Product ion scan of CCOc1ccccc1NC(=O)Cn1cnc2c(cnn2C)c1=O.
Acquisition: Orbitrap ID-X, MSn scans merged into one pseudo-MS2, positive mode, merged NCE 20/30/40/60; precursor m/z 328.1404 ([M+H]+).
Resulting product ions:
51.0229 139
52.0182 56
54.0338 27
63.0103 24
65.0134 29
67.0290 47
77.0133 59
78.0337 104 C5H4N+
79.0290 45
81.0446 23
106.0399 33
132.0680 29
133.0508 999 C6H5N4+
134.0348 188 C6H4N3O+
136.0505 29
151.0613 263 C6H7N4O+
163.0614 999 C7H7N4O+
181.0720 330
191.0563 969 C8H7N4O2+
328.1393 63 C16H18N5O3+
